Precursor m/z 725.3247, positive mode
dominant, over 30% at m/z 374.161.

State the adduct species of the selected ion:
[2M+Na]+
Neutral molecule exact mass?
351.1695
Molecular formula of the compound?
C19H21N5O2
MS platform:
Bruker timsTOF Pro 2
CE:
20 eV
Collision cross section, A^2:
276.8
